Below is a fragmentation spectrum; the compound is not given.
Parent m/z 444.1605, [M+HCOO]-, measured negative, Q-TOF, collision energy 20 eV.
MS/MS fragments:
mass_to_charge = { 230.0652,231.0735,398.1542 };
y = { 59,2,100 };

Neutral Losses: CH2O2 (formic acid from the adduct) to 398.1542
Formula: C18H26FN3O4S
Smiles: CCN(CC)S(=O)(=O)c1ccc(F)c(C(=O)NCCC(=O)N2CCCC2)c1
